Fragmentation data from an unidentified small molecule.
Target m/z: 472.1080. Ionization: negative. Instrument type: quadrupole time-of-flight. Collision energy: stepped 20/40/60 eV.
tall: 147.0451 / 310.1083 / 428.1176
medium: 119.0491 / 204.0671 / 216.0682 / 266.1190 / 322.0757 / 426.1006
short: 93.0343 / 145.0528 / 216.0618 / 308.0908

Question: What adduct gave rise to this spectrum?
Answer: [M+HCOO]-
Question: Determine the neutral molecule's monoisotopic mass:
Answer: 427.1090
Question: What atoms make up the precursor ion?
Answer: C23H22NO8S-
Question: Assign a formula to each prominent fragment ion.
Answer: 428.1176 C22H22NO6S-; 426.1006 C22H20NO6S-; 322.0757 C15H16NO5S-; 310.1083 C18H16NO4-; 266.1190 C17H16NO2-; 216.0682 C12H10NO3-; 204.0671 C11H10NO3-; 147.0451 C9H7O2-
Question: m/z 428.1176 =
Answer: C22H22NO6S-
Question: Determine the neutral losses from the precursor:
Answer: CH2O2 (formic acid from the adduct) to 426.1006
Question: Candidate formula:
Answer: C22H21NO6S
Question: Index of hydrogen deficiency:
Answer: 13
Question: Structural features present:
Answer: amide; methoxy; benzene ring
Question: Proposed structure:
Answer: COc1cccc(CN(C(=O)c2cc3ccccc3oc2=O)C2CCS(=O)(=O)C2)c1
